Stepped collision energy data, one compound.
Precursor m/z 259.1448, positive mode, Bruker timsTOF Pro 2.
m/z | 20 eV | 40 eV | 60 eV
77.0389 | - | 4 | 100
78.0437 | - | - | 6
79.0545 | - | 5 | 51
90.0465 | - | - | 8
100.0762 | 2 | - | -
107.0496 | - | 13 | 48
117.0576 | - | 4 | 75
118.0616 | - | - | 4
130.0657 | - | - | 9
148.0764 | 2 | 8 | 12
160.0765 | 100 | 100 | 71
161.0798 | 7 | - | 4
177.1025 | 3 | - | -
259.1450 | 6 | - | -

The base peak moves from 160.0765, C10H10NO+, at the lowest energy to 77.0389, C6H5+, at the highest.
Which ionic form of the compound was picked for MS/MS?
[M+H]+
Main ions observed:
160.0765 C10H10NO+, 148.0764 C9H10NO+, 117.0576 C8H7N+, 107.0496 C7H7O+, 77.0389 C6H5+
Neutral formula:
C15H18N2O2
Identify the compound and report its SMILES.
C=CCCC(=O)NCCc1nc2c(C)cccc2o1
